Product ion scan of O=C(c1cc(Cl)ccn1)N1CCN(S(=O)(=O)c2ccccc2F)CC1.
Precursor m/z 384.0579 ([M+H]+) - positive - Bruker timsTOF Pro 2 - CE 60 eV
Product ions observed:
strong: 111.9952
medium: 76.0181	139.9905
weak: 68.0496	75.0102	83.0600	85.0763	95.0291
Collision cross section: 178.9
